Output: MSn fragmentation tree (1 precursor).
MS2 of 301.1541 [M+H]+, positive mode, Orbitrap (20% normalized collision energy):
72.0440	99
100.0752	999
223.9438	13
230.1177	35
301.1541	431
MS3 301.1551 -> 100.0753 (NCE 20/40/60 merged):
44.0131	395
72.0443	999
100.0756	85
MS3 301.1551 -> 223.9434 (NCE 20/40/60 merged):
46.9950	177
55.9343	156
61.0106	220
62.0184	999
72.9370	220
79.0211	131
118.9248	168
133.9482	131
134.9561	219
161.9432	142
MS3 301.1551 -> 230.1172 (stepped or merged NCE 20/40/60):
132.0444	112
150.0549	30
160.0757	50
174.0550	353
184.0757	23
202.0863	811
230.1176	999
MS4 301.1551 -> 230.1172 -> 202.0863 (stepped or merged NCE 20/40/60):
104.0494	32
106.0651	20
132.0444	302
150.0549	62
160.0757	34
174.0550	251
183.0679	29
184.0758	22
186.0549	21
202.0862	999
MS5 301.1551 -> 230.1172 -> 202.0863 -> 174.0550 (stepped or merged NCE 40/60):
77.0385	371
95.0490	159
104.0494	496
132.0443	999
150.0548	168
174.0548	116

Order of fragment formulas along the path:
C17H21N2O3+ -(C12H11NO2)-> C5H10NO+
1. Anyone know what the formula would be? C17H20N2O3
2. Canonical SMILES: C(C)N(CC)C(=O)Oc1cc(=O)n2c3c(cccc13)CCC2
